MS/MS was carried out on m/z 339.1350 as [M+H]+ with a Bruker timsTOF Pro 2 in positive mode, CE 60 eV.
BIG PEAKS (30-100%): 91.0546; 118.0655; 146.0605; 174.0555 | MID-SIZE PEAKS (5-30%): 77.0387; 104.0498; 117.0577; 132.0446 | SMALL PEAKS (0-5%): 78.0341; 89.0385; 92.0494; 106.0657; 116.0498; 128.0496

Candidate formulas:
C19H18N2O4 (+3.2 ppm), C13H20F2N2O6 (-3.6 ppm), C14H27ClN2OS2 (+7.1 ppm), C16H20ClFN4O (-9.6 ppm); 68 CHNOPSFCl formulas within 10 ppm
Give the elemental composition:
C19H18N2O4
Annotate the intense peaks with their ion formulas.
174.0555 C10H8NO2+, 146.0605 C9H8NO+, 118.0655 C8H8N+
Are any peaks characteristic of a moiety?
91.0546 = benzyl/tropylium, 77.0387 = phenyl
Please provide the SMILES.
COC(=O)c1ccc(C)c(NC(=O)c2ccc3c(c2)CCC(=O)N3)c1
